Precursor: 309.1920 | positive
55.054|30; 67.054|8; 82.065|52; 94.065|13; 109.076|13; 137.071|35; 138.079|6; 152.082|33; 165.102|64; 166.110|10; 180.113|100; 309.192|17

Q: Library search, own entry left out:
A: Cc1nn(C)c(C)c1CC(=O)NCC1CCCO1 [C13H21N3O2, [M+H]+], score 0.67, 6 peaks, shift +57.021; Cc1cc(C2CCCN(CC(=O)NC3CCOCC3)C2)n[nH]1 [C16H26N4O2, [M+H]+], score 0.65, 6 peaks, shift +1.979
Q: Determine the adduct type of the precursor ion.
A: [M+H]+
Q: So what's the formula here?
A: C15H24N4O3
Q: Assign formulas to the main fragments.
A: 180.113 C9H14N3O+; 165.102 C9H13N2O+; 152.082 C7H10N3O+; 137.071 C7H9N2O+; 109.076 C6H9N2+; 94.065 C6H8N+; 82.065 C5H8N+; 55.054 C4H7+
Q: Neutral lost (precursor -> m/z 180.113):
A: C6H11NO2
Q: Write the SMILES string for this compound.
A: CCNC(=O)N1CCCCC1c1nnc(C2CCOCC2)o1
Q: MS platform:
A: Orbitrap ID-X, MSn scans merged into one pseudo-MS2
Q: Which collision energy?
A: merged NCE 20/30/40/60
